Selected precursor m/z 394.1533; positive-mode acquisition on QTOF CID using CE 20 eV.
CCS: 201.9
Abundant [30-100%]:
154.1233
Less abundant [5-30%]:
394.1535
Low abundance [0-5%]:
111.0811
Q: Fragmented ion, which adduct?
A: [M+H]+
Q: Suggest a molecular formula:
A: C19H24ClN3O4
Q: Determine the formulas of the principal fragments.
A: 154.1233 C9H16NO+, 111.0811 C7H11O+
Q: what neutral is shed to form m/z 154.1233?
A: C10H9ClN2O3
Q: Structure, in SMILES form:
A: COc1cc(-c2noc(CN3CCC4(CCCOC4)C3)n2)cc(Cl)c1OC
